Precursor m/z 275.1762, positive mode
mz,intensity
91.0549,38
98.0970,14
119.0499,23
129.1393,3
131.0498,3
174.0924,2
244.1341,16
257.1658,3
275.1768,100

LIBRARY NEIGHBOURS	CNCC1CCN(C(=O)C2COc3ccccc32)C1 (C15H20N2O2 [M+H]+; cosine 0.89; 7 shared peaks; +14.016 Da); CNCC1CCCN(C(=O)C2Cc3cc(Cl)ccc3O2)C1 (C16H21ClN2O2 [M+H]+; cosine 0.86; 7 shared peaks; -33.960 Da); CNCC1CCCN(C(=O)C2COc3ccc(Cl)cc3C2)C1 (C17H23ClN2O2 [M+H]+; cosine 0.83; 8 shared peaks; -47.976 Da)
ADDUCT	[M+H]+
CANDIDATE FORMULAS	C13H23FN2O3 (-1.3 ppm), C16H22N2O2 (+2.9 ppm), C14H27O3P (-3.1 ppm), C15H27ClO2 (-3.8 ppm), C11H22F4N2O (+7.6 ppm); 9 CHNOPSFCl formulas within 10 ppm
FORMULA	C16H22N2O2
FRAGMENTS	257.1658 C16H21N2O+; 244.1341 C15H18NO2+; 119.0499 C8H7O+; 98.0970 C6H12N+; 91.0549 C7H7+
DIAGNOSTIC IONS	91.0549 = benzyl/tropylium
SMILES	c1cccc2c1C(C(=O)N1CCCC(CNC)C1)CO2
INSTRUMENT	Bruker timsTOF Pro 2
COLLISION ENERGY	stepped 20/40/60 eV
CCS	161.1
